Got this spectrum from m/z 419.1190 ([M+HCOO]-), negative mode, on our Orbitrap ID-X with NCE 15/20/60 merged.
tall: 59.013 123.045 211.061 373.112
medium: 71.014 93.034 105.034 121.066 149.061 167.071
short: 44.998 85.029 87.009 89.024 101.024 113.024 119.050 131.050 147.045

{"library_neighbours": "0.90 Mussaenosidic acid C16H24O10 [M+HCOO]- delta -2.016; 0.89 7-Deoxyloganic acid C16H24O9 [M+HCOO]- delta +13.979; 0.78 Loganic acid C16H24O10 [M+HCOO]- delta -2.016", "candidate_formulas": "C22H24Cl2O (+1.0 ppm), C16H22O10 (-1.3 ppm), C11H16F2N10OS (+2.8 ppm), C11H19FN10S2 (-3.1 ppm), C11H21F6N2O3P (+3.7 ppm); 59 CHNOPSFCl formulas within 5 ppm", "formula": "C16H22O10", "fragments": "373.112 C16H21O10-, 211.061 C10H11O5-, 167.071 C9H11O3-, 123.045 C7H7O2-, 59.013 C2H3O2-", "neutral_losses": "CH2O2 (formic acid from the adduct) to 373.112", "smiles": "O=C(O)C1=COC(OC2OC(CO)C(O)C(O)C2O)C2C(CO)=CCC12", "name": "Geniposidic acid", "reported_from": "Eucommia ulmoides, Gardenia jasminoides, Galium mollugo, Cistanche tubulosa and 45 more"}
